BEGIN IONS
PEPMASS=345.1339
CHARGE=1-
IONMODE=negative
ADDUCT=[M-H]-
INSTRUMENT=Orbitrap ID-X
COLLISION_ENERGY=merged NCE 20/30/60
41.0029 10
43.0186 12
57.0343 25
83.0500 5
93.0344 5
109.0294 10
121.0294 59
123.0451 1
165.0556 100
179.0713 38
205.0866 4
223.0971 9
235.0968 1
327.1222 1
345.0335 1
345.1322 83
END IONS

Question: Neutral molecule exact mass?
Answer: 346.1416
Question: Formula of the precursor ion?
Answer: C19H21O6-
Question: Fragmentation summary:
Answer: 179.0713 C10H11O3-; 165.0556 C9H9O3-; 121.0294 C7H5O2-
Question: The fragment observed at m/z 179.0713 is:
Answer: C10H11O3-
Question: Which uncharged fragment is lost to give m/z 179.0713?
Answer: C9H10O3
Question: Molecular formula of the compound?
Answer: C19H22O6
Question: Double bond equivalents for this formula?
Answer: 9
Question: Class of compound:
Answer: Phenylpropanoids and polyketides > Diarylheptanoids > Linear diarylheptanoids
Question: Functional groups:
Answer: ketone; phenol; alcohol; benzene ring
Question: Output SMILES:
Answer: O=C(CCc1ccc(O)c(O)c1)CCC(O)Cc1ccc(O)c(O)c1
